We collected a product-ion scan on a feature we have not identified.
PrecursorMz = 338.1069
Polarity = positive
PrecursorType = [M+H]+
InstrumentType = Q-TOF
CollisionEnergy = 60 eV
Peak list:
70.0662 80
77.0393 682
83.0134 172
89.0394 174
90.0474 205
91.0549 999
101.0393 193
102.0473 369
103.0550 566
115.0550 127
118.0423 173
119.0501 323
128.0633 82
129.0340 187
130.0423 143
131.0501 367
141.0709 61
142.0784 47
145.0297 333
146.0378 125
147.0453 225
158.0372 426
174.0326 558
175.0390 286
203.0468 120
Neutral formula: C16H19NO5S. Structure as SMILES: c12cc(S(=O)(=O)NC3(C)CC3)ccc1oc(C(=O)OCC)c2C.
